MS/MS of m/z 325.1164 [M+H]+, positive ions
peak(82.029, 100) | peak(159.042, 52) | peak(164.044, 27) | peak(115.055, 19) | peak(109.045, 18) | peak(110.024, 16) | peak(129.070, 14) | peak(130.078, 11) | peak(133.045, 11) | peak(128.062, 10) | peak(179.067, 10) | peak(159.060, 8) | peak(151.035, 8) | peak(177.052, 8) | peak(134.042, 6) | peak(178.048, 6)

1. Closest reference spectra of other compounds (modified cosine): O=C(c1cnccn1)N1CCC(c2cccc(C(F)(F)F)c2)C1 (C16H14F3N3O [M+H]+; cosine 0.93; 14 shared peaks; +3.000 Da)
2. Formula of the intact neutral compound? C16H15F3N2O2
3. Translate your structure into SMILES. Cc1cc(C(=O)N2CCC(c3cccc(C(F)(F)F)c3)C2)on1
4. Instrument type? Bruker timsTOF Pro 2
5. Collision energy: 60 eV
6. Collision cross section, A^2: 173.8
